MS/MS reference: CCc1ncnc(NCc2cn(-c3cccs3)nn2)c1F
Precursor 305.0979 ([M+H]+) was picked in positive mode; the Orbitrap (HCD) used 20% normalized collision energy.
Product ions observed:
M/Z | I(rel) | annotation
---: | ---: | ---:
305.0982 | 0.511 | C13H14FN6S+
277.0921 | 0.363 | 
257.0856 | 0.071 | 
244.1120 | 0.025 | 
178.0776 | 0.023 | 
154.0774 | 0.159 | C7H9FN3+
142.0775 | 1.000 | C6H9FN3+
136.0215 | 0.794 | 
